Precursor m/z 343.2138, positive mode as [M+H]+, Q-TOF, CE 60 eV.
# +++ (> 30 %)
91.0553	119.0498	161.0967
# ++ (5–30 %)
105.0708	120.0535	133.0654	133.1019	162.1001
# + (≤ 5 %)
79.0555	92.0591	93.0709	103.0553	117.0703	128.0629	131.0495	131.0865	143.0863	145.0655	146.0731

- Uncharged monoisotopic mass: 342.2056
- Formula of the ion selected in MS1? C19H27N4O2+
- Annotate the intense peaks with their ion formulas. 161.0967 C11H13O+; 146.0731 C8H8N3+; 143.0863 C11H11+; 133.1019 C10H13+; 133.0654 C9H9O+; 119.0498 C8H7O+; 105.0708 C8H9+; 91.0553 C7H7+
- State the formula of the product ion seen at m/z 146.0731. C8H8N3+
- Loss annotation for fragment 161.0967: C8H14N4O
- Notable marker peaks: 91.0553 = benzyl/tropylium
- Which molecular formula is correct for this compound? C19H26N4O2
- Determine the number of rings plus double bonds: 9
- What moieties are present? methoxy, tertiary amine, benzene ring, pyrrolidine
- Enter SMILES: C1c2cccc(CN3CC(OC)CC3c3nncn3C)c2OC1(C)C
